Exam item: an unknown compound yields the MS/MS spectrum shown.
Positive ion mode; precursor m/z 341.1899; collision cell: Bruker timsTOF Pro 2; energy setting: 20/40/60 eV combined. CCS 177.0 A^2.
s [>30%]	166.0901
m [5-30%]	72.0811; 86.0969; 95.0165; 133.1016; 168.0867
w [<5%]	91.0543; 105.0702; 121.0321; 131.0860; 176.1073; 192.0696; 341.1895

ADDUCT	[M+H]+
NEUTRAL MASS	340.1821
PRECURSOR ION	C17H29N2O3S+
FRAGMENTS	176.1073 C11H14NO+, 166.0901 C6H16NO2S+, 133.1016 C10H13+, 95.0165 C2H7O2S+, 86.0969 C5H12N+, 72.0811 C4H10N+
FORMULA	C17H28N2O3S
RDBE	5
GROUPS	urea, benzene ring
SMILES	CCN(C(=O)NCCc1ccc(C)cc1C)C(C)CS(C)(=O)=O
